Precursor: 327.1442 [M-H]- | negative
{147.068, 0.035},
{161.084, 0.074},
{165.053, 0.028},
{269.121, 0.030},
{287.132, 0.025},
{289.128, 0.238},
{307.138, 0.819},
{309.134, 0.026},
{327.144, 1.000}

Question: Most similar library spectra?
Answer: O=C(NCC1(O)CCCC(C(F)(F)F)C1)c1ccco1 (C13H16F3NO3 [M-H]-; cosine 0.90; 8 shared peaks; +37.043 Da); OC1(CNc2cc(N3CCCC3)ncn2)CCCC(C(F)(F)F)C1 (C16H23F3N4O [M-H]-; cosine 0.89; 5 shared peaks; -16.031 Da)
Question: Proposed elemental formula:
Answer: C15H19F3N4O
Question: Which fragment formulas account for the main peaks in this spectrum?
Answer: 307.138 C15H17F2N4O-, 289.128 C12H16F3N4O-, 161.084 C8H9N4-, 147.068 C7H7N4-
Question: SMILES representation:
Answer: Cc1cc2c(NCC3(O)CCCC(C(F)(F)F)C3)nccn2n1
Question: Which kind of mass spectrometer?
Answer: Bruker timsTOF Pro 2
Question: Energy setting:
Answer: 20 eV
Question: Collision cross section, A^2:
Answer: 174.2
